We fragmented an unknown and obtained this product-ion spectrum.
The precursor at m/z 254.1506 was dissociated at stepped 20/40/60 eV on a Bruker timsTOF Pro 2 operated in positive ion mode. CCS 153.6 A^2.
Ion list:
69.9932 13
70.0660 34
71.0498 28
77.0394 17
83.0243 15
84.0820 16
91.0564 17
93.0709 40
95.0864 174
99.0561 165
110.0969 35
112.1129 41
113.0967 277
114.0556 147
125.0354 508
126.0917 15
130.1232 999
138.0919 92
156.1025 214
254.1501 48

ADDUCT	[M+H]+
FORMULA	C12H19N3O3
GROUPS	alcohol; urea; pyrrolidine
SMILES	Cc1cc(NC(=O)N2CCCC2CCCO)no1
NAME	2-(3-hydroxypropyl)-N-(5-methyl-1,2-oxazol-3-yl)pyrrolidine-1-carboxamide
